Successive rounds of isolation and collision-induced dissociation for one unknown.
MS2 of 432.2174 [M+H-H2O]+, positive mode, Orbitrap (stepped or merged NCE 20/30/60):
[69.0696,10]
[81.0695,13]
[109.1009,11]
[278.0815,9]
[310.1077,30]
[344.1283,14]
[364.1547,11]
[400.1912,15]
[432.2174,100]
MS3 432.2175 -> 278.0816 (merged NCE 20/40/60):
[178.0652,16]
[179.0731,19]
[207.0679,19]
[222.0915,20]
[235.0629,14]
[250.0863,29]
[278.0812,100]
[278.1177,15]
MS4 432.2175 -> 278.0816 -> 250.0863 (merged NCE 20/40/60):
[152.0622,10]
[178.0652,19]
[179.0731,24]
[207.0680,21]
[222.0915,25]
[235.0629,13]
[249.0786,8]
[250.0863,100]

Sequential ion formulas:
C27H30NO4+ -(C10H18O)-> C17H12NO3+ -(CO)-> C16H12NO2+
- What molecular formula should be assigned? C27H31NO5
- What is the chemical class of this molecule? Organoheterocyclic compounds > Quinolines and derivatives > Phenylquinolines
- Give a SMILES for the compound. COc1ccc(C2(O)c3c(ccc4c3OC(C)(CCC=C(C)C)C=C4)NC(=O)C2OC)cc1
